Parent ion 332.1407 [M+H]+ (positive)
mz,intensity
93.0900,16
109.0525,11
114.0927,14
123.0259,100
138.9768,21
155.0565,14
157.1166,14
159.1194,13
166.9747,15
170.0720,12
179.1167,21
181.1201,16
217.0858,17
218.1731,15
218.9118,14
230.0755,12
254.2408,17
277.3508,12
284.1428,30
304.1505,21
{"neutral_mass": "331.1332", "candidate_formulas": "C17H18FN3O3 (+0.6 ppm), C16H23ClFNO3 (-4.9 ppm), C10H23F2N5OS2 (+6.7 ppm); 54 CHNOPSFCl formulas within 10 ppm", "formula": "C17H18FN3O3", "groups": "amide, benzene ring, morpholine, aryl fluoride", "smiles": "CC1OCCN(C(=O)c2ccc(F)cc2)C1c1nc(C2CC2)no1", "name": "(2R,3S)-3-(3-cyclopropyl-1,2,4-oxadiazol-5-yl)-4-(4-fluorobenzoyl)-2-methylmorpholine", "instrument": "Bruker timsTOF Pro 2", "collision_energy": "20/40/60 eV combined", "ccs": "255.0"}
